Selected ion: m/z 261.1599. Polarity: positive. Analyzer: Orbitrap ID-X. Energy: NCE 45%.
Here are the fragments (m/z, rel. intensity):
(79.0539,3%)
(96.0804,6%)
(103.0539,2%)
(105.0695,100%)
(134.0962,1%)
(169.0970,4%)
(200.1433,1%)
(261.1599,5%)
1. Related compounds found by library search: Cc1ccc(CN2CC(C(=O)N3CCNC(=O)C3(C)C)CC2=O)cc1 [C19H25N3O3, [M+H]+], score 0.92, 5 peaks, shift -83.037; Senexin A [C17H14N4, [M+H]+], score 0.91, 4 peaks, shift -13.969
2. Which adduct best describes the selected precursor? [M+H]+
3. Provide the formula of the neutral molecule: C15H20N2O2
4. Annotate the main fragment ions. 169.0970 C8H13N2O2+, 105.0695 C8H9+, 96.0804 C6H10N+
5. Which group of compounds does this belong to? Organoheterocyclic compounds > Azaspirodecane derivatives
6. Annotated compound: fenspiride
7. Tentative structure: O1C(=O)NCC12CCN(CCc1ccccc1)CC2
